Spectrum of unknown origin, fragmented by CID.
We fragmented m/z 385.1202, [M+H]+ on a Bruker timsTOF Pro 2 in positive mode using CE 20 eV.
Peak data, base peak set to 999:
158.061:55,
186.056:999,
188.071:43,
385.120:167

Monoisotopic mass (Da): 384.1121. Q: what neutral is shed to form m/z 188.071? C9H8FNO3. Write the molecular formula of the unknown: C20H17FN2O5. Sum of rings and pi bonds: 13. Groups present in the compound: amide, methoxy, benzene ring, aryl fluoride. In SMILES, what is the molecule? COc1cc(OC)c(NC(=O)c2cc(-c3ccc4c(c3)CCO4)no2)cc1F.
